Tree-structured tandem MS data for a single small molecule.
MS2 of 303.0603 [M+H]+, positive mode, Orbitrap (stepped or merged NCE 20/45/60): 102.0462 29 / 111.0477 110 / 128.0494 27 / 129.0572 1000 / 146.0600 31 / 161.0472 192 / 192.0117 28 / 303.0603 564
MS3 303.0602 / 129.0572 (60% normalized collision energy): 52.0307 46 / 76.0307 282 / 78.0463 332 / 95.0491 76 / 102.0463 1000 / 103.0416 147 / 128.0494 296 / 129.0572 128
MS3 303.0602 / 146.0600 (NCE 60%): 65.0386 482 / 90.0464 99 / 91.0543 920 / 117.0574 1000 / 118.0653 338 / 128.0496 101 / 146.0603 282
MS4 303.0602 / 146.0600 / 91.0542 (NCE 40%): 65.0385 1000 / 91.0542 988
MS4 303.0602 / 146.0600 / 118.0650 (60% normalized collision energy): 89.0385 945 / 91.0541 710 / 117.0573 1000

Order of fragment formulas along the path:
C15H12FN2O2S+, minus C6H5FNO2S gives C9H7N+
Q: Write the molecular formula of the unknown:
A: C15H11FN2O2S
Q: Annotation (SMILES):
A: O=S(=O)(Nc1cccc(F)c1)c1ccc2ncccc2c1
